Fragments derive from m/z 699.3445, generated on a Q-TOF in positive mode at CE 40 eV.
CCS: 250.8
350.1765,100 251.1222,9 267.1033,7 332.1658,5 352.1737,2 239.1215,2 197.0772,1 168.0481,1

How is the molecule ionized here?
[2M+H]+
Formula:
C15H23N7OS
Interpreted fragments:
350.1765 C15H24N7OS+; 332.1658 C15H22N7S+
Connectivity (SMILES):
CC(C)(C)c1nc(C(=O)N2CCC(Nc3nc(N)n[nH]3)CC2)cs1
